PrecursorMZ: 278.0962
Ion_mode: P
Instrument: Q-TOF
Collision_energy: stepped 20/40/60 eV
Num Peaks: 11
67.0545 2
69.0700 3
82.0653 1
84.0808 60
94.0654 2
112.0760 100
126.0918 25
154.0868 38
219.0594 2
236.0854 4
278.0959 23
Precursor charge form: [M+H]+
Give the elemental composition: C13H15N3O2S
Which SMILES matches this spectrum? CC(=O)N1CCCC(c2nc(-c3ccsc3)no2)C1
